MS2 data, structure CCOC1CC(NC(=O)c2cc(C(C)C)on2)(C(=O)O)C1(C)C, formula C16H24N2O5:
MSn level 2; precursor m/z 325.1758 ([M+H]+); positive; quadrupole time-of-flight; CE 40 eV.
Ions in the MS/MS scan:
STRONG, 30-100% at m/z 97.066 [C6H9O+] / 122.061 [C7H8NO+] / 138.056 [C7H8NO2+].
MEDIUM, 5-30% at m/z 79.055 [C6H7+] / 83.050 [C5H7O+] / 94.065 [C6H8N+] / 95.073 [C6H9N+] / 96.081 [C6H10N+] / 155.082 [C7H11N2O2+] / 156.068 [C7H10NO3+] / 163.087 [C9H11N2O+] / 190.112 [C11H14N2O+] / 205.135 [C12H17N2O+] / 233.129 [C13H17N2O2+].
WEAK, 0-5% at m/z 77.039 [C6H5+] / 82.065 [C5H8N+] / 110.060 [C6H8NO+] / 112.076 [C6H10NO+] / 125.097 [C8H13O+] / 151.087 [C8H11N2O+].
Ion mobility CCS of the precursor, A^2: 178.4
